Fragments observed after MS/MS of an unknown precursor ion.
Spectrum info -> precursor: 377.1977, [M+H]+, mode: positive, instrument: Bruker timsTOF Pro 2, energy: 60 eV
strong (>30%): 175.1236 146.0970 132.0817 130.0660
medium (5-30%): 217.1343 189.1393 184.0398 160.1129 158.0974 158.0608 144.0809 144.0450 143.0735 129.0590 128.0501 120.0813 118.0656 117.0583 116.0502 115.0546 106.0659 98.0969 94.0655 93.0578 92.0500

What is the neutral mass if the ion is [M+H]+? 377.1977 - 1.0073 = 376.1904 Da.
Against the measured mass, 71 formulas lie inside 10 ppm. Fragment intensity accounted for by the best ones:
C15H24N10S -0.5 ppm, 100%
C22H24N4O2 +1.3 ppm, 100%
C19H25FN4O3 -1.7 ppm, 100%
C17H25ClN8 +3.6 ppm, 100%
Fragment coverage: C22H24N4O2 equals C15H24N10S. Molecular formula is C22H24N4O2 (+1.3 ppm, RDBE 13).
Fragment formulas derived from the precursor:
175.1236 C11H15N2+, loss of C11H10N2O2
158.0974 C11H12N+, loss of C11H13N3O2
146.0970 C10H12N+, loss of C12H13N3O2
132.0817 C9H10N+, loss of C13H15N3O2
130.0660 C9H8N+, loss of C13H17N3O2; indolylmethyl (quinolinium)
129.0590 C9H7N+, loss of C13H18N3O2
118.0656 C8H8N+, loss of C14H17N3O2
117.0583 C8H7N+, loss of C14H18N3O2
106.0659 C7H8N+, loss of C15H17N3O2
Result: 1-{2-oxo-2-[2-(pyridin-4-yl)azepan-1-yl]ethyl}-1H-indole-3-carboxamide | C22H24N4O2 | NC(=O)c1cn(CC(=O)N2CCCCCC2c2ccncc2)c2ccccc12
